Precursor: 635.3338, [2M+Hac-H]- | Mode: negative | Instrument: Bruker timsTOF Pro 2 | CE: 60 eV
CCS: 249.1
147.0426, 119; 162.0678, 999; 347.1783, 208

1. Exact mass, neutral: 288.1586
2. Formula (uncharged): C15H20N4O2
3. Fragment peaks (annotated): 162.0678 C8H8N3O-
4. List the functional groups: urea; furan; pyrazole
5. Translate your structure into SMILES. N(C(=O)Nc1cc(-c2ccco2)nn1C)C1(CC)CCC1
